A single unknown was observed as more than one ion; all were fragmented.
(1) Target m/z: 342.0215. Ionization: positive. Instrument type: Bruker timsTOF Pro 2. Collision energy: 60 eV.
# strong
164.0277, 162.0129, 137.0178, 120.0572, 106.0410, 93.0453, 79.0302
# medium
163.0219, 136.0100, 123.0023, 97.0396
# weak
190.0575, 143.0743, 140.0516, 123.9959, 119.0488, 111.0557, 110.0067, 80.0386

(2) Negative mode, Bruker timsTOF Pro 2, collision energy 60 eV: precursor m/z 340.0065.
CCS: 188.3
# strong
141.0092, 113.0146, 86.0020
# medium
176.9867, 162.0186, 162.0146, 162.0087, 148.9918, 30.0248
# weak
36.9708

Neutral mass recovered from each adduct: 341.0142 from 342.0215 as [M+H]+; 341.0138 from 340.0065 as [M-H]-.
Molecular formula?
C15H8ClN5OS
What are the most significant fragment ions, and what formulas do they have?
from the [M-H]- precursor, 176.9867 C8H2ClN2O-, 148.9918 C7H2ClN2-, 141.0092 C8HN2O-, 113.0146 C7HN2-, 86.0020 C6N-
Structure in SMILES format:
c1(C(=O)Nc2ccc(C#N)c(Cl)c2)cnc(-c2ncccn2)s1
